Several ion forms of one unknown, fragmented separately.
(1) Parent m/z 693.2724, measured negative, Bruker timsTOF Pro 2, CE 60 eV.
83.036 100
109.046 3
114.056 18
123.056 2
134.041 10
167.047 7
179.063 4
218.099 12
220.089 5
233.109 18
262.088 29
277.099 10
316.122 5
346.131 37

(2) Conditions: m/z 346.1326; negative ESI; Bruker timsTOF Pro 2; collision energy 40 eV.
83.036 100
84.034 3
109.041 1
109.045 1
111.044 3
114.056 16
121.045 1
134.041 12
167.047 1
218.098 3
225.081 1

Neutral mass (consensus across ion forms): 347.1398 from 693.2724 as [2M-H]-; 347.1399 from 346.1326 as [M-H]-
State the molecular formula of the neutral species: C16H18FN5O3
Determine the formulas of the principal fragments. from the [2M-H]- precursor, 262.088 C14H13FNO3-, 218.099 C13H13FNO-, 134.041 C8H5FN-, 114.056 C5H8NO2-, 83.036 C2H3N4-
Please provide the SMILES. Cc1nnnn1C(Cc1ccc(F)cc1)C(=O)N1CCC(C(=O)O)C1
